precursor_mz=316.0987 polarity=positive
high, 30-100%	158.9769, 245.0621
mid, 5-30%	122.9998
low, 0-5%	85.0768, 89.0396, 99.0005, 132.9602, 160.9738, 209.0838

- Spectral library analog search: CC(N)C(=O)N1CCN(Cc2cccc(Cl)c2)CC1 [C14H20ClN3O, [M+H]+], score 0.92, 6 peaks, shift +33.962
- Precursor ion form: [M+H]+
- Formula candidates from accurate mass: C18H10FN5 (-1.9 ppm), C9H21N3O5S2 (-2.7 ppm), C14H19Cl2N3O (+2.9 ppm), C10H11F2N7O3 (+7.2 ppm), C11H23Cl2N3OS (-7.8 ppm); 53 CHNOPSFCl formulas within 10 ppm
- Determine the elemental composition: C14H19Cl2N3O
- SMILES: CCNC(=O)N1CCN(Cc2ccc(Cl)c(Cl)c2)CC1
- Instrument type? Bruker timsTOF Pro 2
- Which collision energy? stepped 20/40/60 eV
- CCS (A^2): 172.5
